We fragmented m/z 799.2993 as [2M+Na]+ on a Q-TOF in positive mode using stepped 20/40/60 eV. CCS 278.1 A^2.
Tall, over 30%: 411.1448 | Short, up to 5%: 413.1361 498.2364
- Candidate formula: C21H25ClN2O3
